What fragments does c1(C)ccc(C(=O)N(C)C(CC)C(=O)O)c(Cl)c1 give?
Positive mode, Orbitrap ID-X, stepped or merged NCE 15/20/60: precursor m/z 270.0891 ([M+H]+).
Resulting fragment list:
{"masses": [72.081, 89.038, 98.999, 125.015, 153.010, 224.084, 270.089],
 "heights": [7, 9, 3, 44, 100, 4, 4],
 "ann": ["C4H10N+", "C7H5+", "", "C7H6Cl+", "C8H6ClO+", "C12H15ClNO+", "C13H17ClNO3+"]}
